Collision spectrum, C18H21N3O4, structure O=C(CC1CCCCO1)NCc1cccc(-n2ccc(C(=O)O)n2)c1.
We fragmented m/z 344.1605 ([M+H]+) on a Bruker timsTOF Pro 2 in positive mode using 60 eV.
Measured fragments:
201.069	74
200.082	100
185.071	18
183.056	84
155.061	95
130.065	54
129.055	37
128.050	46
103.055	20
89.039	34
85.065	65
77.039	16
CCS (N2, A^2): 177.8
